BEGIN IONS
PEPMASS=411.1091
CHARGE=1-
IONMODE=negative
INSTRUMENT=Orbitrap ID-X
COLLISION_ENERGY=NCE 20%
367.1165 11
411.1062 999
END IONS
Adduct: [M-H]-
Neutral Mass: 412.1158
Candidate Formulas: C22H20O8 (+1.4 ppm), C21H18F2N4OS (-1.4 ppm), C18H24F4O2S2 (+2.4 ppm); 109 CHNOPSFCl formulas within 5 ppm
Formula: C22H20O8
Class: 1-benzopyrans
Np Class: Polyketides > Xanthones
Name: Austocystin D
Smiles: c1(O)ccc(CCC(C)(C)O)c2oc3cc4c(c(O)c3c(=O)c12)C1(O)C=COC1O4
Main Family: Trichocomaceae
